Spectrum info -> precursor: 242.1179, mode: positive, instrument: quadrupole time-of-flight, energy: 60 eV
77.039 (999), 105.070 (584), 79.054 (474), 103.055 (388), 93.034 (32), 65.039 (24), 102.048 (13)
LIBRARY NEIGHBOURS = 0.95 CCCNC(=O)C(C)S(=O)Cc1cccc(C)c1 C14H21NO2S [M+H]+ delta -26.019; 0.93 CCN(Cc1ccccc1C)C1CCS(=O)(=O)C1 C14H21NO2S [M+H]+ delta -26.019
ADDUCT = [M+H]+
FORMULA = C15H15NO2
SMILES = C(=O)(NCc1ccc(C)cc1)c1cccc(O)c1
